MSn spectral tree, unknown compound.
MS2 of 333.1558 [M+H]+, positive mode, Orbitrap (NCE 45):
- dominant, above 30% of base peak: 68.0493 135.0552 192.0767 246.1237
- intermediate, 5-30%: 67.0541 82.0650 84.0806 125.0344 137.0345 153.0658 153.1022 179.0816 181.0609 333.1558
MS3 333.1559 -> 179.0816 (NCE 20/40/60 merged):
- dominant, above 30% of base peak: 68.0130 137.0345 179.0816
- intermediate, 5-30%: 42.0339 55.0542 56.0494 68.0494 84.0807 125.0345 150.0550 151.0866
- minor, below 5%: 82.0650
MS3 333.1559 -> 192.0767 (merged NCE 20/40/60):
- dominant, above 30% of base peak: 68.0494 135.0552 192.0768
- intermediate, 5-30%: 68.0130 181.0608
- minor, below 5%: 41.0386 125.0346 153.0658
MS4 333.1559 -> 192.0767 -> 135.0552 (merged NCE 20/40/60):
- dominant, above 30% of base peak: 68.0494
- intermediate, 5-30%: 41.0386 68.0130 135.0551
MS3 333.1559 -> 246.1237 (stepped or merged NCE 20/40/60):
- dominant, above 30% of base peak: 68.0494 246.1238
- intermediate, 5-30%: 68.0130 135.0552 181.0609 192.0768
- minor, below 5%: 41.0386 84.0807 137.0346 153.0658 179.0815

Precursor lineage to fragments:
C16H21N4O4+ -(C7H10N2O2)-> C9H11N2O2+
C16H21N4O4+ -(C7H11NO2)-> C9H10N3O2+ -(C2H3NO)-> C7H7N2O+
C16H21N4O4+ -(C3H5NO2)-> C13H16N3O2+
1. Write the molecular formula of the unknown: C16H20N4O4
2. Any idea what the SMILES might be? C1(=O)OCCN1C1CCN(C(=O)c2cc(=O)[nH]c(C3CC3)n2)CC1
